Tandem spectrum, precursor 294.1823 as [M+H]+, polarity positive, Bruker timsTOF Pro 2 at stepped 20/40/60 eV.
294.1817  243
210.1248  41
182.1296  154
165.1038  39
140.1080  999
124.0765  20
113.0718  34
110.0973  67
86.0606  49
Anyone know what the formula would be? C15H23N3O3. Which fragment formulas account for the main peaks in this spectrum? 182.1296 C9H16N3O+; 140.1080 C8H14NO+; 110.0973 C7H12N+. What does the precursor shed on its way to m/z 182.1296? C6H8O2. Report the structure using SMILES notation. C1CC(c2nc(CN3CCOC(C4CC4)C3)no2)CCO1.
